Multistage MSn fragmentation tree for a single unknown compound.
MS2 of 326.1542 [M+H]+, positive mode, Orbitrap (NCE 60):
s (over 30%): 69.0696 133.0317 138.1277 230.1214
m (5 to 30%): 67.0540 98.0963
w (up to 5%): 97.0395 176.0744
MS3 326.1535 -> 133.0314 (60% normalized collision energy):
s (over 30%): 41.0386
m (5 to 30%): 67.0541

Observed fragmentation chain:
C15H24N3O3S+ -(C10H15N3O)-> C5H9O2S+
Formula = C15H23N3O3S
Smiles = O=S1(=O)CCC(CN2CCC(COc3ncccn3)CC2)C1
